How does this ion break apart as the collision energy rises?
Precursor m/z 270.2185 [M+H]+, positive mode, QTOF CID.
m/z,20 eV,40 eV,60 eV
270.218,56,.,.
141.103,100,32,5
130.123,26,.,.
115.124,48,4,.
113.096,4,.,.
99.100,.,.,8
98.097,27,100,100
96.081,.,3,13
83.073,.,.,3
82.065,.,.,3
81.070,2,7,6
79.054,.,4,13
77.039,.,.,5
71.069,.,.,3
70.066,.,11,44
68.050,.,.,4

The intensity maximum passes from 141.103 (C7H13N2O+) at low energy to 98.097 (C6H12N+) at high energy.
Assigned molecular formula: C14H27N3O2
SMILES: COCCC1(CNC(=O)NC2CCCN(C)C2)CC1
